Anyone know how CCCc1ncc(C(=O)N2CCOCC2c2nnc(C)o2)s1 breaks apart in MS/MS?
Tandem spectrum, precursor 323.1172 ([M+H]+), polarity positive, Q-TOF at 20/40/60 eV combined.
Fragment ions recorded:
mz_array: [83.9908,126.0375,154.0325,167.9991,183.0592,197.0382,238.0655,239.0853,323.1174]
intensity_array: [39,630,999,26,32,22,34,156,175]
assignment: ["C3H2NS+","C6H8NS+","C7H8NOS+","C6H4N2O2S+","C8H11N2OS+","C8H9N2O2S+",null,"C11H15N2O2S+","C14H19N4O3S+"]
CCS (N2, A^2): 178.6
